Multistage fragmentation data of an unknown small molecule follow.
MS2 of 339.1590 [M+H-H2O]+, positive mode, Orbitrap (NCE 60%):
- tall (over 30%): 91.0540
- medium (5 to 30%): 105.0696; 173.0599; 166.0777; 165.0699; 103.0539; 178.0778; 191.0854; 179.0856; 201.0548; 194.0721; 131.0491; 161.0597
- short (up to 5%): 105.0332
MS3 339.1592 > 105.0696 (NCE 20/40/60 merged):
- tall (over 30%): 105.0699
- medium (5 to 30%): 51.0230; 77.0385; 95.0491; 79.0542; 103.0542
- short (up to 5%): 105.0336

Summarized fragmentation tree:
C21H23O4+ -(C13H14O4)-> C8H9+
- Formula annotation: C21H24O5
- State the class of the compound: Phenylpropanoids and polyketides > Stilbenes
- Best-matching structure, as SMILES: C1c2c(OC)cc(CCc3ccccc3)c(C(=O)O)c2OC1C(C)(C)O
